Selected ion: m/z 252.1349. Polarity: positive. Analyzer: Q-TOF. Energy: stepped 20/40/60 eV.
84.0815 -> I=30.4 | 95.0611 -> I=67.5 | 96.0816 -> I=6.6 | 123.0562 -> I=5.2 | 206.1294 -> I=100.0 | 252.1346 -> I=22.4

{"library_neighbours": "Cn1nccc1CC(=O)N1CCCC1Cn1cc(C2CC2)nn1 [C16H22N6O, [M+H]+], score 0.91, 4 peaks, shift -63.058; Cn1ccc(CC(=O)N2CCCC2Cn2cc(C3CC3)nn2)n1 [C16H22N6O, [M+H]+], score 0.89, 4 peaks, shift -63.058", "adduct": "[M+H]+", "formula": "C12H17N3O3", "precursor_ion": "C12H18N3O3+", "fragments": "206.1294 C11H16N3O+; 123.0562 C6H7N2O+; 96.0816 C6H10N+; 95.0611 C5H7N2+; 84.0815 C5H10N+", "name": "2-methyl-1-[2-(5-methyl-1H-pyrazol-1-yl)acetyl]pyrrolidine-2-carboxylic acid", "smiles": "Cc1ccnn1CC(=O)N1CCCC1(C)C(=O)O"}
